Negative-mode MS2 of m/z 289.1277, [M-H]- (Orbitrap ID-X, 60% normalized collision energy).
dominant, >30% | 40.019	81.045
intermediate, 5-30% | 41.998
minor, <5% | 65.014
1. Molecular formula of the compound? C12H17F3N4O
2. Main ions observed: 81.045 C4H5N2-; 41.998 CNO-; 40.019 C2H2N-
3. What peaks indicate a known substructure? 41.998 = cyanate
4. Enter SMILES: Cc1cc(C(=O)NCC2CCN(CC(F)(F)F)C2)n[nH]1
